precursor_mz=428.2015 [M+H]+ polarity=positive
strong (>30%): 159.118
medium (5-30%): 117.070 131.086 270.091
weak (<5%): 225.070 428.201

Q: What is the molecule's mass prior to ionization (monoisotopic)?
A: 427.1930
Q: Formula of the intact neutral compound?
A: C23H29N3O3S
Q: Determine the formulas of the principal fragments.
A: 159.118 C12H15+; 131.086 C10H11+; 117.070 C9H9+
Q: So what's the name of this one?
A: 1-(pyridine-3-sulfonyl)-N-[1-(5,6,7,8-tetrahydronaphthalen-2-yl)ethyl]piperidine-4-carboxamide
Q: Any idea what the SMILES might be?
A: CC(NC(=O)C1CCN(S(=O)(=O)c2cccnc2)CC1)c1ccc2c(c1)CCCC2
Q: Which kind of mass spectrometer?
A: Bruker timsTOF Pro 2
Q: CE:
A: stepped 20/40/60 eV
Q: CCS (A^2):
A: 192.6
